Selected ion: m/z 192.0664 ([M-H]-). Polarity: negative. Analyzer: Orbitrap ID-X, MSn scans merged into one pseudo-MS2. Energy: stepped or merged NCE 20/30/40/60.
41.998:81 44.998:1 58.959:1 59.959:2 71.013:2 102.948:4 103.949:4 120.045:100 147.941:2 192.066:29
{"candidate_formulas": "C8H13F2NS (0.0 ppm), C10H11NO3 (-1.1 ppm), C5H12ClN5O (+3.3 ppm)", "formula": "C10H11NO3", "class": "Benzenoids > Benzene and substituted derivatives", "name": "Betamipron", "smiles": "O=C(O)CCNC(=O)c1ccccc1"}
